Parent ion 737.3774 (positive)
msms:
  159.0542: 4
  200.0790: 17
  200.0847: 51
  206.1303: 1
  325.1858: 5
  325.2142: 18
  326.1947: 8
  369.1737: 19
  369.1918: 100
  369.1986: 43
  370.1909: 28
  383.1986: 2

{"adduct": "[2M+H]+", "formula": "C20H24N4O3", "groups": "carboxylic acid, amide, benzene ring, pyrrolidine", "smiles": "Cc1nc(C)n(-c2ccc(C(=O)N3C(C(=O)O)CC4CCCCC43)cc2)n1", "instrument": "Bruker timsTOF Pro 2", "collision_energy": "60 eV", "ccs": "278.0"}
